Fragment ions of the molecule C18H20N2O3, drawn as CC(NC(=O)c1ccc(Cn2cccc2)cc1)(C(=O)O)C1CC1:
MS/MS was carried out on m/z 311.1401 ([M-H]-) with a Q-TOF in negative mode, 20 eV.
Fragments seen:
[156.0818 23]
[199.0870 4]
[226.1248 10]
[267.1509 100]
[311.1407 93]
Ion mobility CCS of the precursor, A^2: 186.2
